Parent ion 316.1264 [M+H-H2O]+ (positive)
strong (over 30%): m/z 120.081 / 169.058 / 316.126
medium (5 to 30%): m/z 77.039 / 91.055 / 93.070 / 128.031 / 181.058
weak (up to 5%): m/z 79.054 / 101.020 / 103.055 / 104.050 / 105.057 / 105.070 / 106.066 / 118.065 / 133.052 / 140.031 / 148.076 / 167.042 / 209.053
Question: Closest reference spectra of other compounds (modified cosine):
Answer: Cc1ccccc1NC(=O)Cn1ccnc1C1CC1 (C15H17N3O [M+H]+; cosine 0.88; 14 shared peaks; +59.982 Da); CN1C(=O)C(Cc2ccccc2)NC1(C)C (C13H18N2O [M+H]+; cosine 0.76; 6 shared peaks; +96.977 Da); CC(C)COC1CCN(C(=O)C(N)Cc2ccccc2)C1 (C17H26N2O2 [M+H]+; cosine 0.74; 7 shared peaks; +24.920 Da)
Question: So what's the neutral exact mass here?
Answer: 333.1289
Question: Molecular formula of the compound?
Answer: C17H17F2N3O2
Question: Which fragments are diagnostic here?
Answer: 77.039 = phenyl
Question: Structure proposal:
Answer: CC(=O)Nc1cc(F)c(F)cc1NCC(=O)Nc1ccc(C)cc1
Question: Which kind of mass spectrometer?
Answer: Bruker timsTOF Pro 2
Question: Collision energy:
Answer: 20/40/60 eV combined
Question: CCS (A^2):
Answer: 172.8
